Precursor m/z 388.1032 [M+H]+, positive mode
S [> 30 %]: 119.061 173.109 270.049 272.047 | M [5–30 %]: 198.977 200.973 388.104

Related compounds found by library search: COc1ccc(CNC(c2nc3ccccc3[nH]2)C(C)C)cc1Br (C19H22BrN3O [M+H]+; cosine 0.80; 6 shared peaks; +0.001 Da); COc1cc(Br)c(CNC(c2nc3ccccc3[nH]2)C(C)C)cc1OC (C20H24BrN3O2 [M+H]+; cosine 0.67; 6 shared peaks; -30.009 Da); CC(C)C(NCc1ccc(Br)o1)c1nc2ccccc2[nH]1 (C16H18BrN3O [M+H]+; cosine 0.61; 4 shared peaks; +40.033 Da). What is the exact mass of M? 387.0946. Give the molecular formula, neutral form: C19H22BrN3O. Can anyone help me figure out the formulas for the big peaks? 270.049 C12H17BrNO+; 198.977 C8H8BrO+; 173.109 C11H13N2+; 119.061 C7H7N2+. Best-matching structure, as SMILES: COc1ccc(Br)cc1CNC(c1nc2ccccc2[nH]1)C(C)C. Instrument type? Bruker timsTOF Pro 2. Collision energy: 20 eV. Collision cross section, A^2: 181.1.
